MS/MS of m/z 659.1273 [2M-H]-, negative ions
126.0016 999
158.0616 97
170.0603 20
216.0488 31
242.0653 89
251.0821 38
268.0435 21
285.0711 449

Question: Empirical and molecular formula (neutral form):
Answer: C16H14N2O4S
Question: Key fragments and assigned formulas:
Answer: 242.0653 C14H12NOS-, 216.0488 C12H10NOS-, 158.0616 C10H8NO-, 126.0016 C5H4NOS-
Question: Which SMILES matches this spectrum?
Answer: O=C(O)C1Cc2ccccc2CN1C(=O)c1ccc(C(N)=O)s1
Question: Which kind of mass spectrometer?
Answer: Bruker timsTOF Pro 2
Question: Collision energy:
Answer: 60 eV
Question: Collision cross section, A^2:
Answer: 239.3
